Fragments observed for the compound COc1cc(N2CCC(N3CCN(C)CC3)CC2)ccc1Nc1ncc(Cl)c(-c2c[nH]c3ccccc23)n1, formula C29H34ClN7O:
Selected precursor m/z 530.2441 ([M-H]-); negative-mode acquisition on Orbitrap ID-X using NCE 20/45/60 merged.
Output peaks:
-----
mz: 141.0456, ab: 10
mz: 498.2162, ab: 22, ann: C28H29ClN7-
mz: 515.2186, ab: 58, ann: C28H30ClN7O-
mz: 530.2419, ab: 100, ann: C29H33ClN7O-
-----
